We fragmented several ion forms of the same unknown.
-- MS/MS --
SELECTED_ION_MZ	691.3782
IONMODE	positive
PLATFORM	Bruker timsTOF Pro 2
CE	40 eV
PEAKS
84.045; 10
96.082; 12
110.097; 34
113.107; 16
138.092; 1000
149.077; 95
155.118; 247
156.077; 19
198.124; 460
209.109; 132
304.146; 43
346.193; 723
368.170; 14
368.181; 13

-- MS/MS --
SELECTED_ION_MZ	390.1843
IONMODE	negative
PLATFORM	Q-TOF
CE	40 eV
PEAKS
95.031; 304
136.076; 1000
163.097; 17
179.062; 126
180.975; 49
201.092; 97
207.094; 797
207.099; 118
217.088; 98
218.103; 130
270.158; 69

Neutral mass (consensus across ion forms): 345.1855 from 691.3782 as [2M+H]+; 345.1861 from 390.1843 as [M+HCOO]-
formula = C19H24FN3O2
fragments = from the [M+HCOO]- precursor, 207.094 C11H12FN2O-; 136.076 C8H10NO-; 95.031 C6H4F-
smiles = C1(C)CC1N1CC(NC(=O)NC2(c3cccc(F)c3)CCC2)CC1=O
name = 3-[1-(3-fluorophenyl)cyclobutyl]-1-[1-(2-methylcyclopropyl)-5-oxopyrrolidin-3-yl]urea
